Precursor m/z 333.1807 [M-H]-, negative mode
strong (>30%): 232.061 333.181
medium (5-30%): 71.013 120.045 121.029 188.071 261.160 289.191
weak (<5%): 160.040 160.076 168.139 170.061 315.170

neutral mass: 334.1893
formula: C18H26N2O4
fragments: 261.160 C15H21N2O2-, 232.061 C12H10NO4-, 120.045 C7H6NO-
class: Carboxylic acids and derivatives / Amino acids, peptides, and analogues
smiles: CCCN(CCC)C(=O)C(CCC(=O)O)NC(=O)c1ccccc1
name: proglumide
instrument: Orbitrap ID-X
collision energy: 20% (normalized)
